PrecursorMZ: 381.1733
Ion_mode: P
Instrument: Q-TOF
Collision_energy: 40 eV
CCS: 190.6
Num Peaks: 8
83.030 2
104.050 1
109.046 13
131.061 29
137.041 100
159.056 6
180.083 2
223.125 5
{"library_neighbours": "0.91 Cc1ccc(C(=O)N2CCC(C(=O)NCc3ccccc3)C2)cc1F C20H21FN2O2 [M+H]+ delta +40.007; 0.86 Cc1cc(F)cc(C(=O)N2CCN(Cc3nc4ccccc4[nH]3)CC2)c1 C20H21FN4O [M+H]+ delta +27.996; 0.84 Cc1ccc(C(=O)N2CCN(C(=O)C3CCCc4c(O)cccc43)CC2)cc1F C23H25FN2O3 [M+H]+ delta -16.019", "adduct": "[M+H]+", "candidate_formulas": "C14H26F5N2O2P (+2.2 ppm), C17H29FO6S (-2.3 ppm), C21H21FN4O2 (+3.1 ppm), C14H26F2N6S2 (+8.4 ppm); 89 CHNOPSFCl formulas within 10 ppm", "formula": "C21H21FN4O2", "groups": "amide, benzene ring, piperazine, pyrazole, aryl fluoride", "smiles": "Cc1ccc(C(=O)N2CCN(C(=O)Cc3n[nH]c4ccccc34)CC2)cc1F", "name": "1-[4-(3-fluoro-4-methylbenzoyl)piperazin-1-yl]-2-(1H-indazol-3-yl)ethan-1-one"}
